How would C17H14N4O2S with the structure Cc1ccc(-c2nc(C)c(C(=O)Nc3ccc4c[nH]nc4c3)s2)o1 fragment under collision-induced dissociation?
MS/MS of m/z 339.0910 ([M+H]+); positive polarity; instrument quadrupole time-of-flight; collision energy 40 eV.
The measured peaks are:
30-100%	138.038 [C7H8NS+] 206.027 [C10H8NO2S+] 180.048 [C9H10NOS+] 178.032 [C9H8NOS+] 125.006 152.053 [C8H10NS+] 137.030 [C7H7NS+]
5-30%	164.017 [C8H6NOS+] 339.091 [C17H15N4O2S+] 134.070 [C7H8N3+] 160.051 [C8H6N3O+] 137.006 108.045 126.004 135.055 136.022 [C7H6NS+] 208.025 297.080 [C15H13N4OS+] 70.995 151.045 [C8H9NS+]
